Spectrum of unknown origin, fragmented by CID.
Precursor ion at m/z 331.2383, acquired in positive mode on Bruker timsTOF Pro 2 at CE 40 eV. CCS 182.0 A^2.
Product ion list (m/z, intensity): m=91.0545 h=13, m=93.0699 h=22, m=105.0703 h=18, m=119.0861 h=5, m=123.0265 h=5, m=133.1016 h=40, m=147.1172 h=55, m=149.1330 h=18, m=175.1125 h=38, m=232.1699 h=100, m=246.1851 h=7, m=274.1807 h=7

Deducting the [M+H]+ adduct from the precursor gives 331.2383 - 1.0073 = 330.2310 Da.
There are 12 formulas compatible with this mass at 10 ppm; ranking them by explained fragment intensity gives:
C20H30N2O2 +0.9 ppm, 99%
C13H27FN8O +5.6 ppm, 87%
C16H26N8 +9.0 ppm, 85%
C15H31ClN6 +3.5 ppm, 57%
C13H30N8S -1.2 ppm, 56%
Formula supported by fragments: C20H30N2O2, +0.9 ppm, RDBE 7.
Can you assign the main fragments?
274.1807 C17H24NO2+, loss of C3H7N
246.1851 C16H24NO+, loss of C4H7NO
232.1699 C15H22NO+, loss of C5H9NO
175.1125 C12H15O+, loss of C8H16N2O
149.1330 C11H17+, loss of C9H14N2O2
147.1172 C11H15+, loss of C9H16N2O2
133.1016 C10H13+, loss of C10H18N2O2
Pieces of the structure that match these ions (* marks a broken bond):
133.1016 *C12CC3CC(C1)CC(*)(C3)C2
Identification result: N-cyclopropyl-2-{3-[(cyclopropylcarbamoyl)methyl]adamantan-1-yl}acetamide (C20H30N2O2) with SMILES O=C(CC12CC3CC(C1)CC(CC(=O)NC1CC1)(C3)C2)NC1CC1.
